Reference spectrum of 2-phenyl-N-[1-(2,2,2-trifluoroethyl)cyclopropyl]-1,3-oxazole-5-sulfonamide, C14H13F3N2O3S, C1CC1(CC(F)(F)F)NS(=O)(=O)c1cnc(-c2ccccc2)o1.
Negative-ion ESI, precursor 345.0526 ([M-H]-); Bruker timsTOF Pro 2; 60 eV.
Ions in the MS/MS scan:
77.965|15 [NO2S-]
102.034|8
116.050|18 [C8H6N-]
117.035|34
126.035|3 [C9H4N-]
144.045|100 [C9H6NO-]
191.063|2
